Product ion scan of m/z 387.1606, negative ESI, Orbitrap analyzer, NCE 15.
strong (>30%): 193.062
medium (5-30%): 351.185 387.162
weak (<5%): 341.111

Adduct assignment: [M+Cl]-
What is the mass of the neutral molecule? 352.1899
Chemical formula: C20H24N4O2
Rings/DBs: 11
What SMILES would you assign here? O=C(NC1CCCN(C(=O)c2ccccc2)C1)c1n[nH]c2c1CCCC2
